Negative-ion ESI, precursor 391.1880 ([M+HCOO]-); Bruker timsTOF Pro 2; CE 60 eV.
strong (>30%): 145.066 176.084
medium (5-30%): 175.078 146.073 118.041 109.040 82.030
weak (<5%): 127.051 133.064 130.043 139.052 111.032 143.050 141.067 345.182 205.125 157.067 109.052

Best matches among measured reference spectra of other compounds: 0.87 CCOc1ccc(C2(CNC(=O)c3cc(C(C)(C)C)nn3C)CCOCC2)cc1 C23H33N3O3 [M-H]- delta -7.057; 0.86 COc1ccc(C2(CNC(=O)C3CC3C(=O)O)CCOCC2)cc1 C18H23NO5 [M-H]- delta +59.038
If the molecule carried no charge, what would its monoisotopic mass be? 346.1893
MolecularFormula: C19H26N2O4
Inferred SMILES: C1COCCC1(CNC(=O)C1CCC(=O)N1)c1ccc(OCC)cc1
